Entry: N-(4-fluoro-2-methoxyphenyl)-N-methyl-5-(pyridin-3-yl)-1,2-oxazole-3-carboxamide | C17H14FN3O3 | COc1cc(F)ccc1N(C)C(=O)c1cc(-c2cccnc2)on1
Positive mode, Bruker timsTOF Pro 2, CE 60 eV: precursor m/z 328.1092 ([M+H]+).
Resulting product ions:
- abundant, above 30% of base peak: 79.0420 [C5H5N+] 138.0358 [C7H5FNO+] 167.0385 [C8H6FNO2+]
- less abundant, 5-30%: 78.0343 [C5H4N+] 111.0487 [C6H6FN+] 112.0561 [C6H7FN+] 140.0510 [C7H7FNO+] 163.0673 225.0696 253.0652
CCS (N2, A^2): 185.3
